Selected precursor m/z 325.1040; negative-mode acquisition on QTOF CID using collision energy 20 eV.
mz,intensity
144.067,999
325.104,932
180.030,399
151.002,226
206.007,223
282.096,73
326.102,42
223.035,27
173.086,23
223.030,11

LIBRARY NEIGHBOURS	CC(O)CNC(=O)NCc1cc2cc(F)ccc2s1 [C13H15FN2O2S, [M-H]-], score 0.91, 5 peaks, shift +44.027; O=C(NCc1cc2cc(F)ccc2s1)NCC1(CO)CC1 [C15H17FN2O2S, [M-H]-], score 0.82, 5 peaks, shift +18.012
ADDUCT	[M-H]-
FORMULA	C15H19FN2O3S
GROUPS	alcohol, methoxy, urea, benzene ring, thiophene, aryl fluoride
SMILES	COCCC(CO)NC(=O)NCc1cc2cc(F)ccc2s1
NAME	1-[(5-fluoro-1-benzothiophen-2-yl)methyl]-3-(1-hydroxy-4-methoxybutan-2-yl)urea
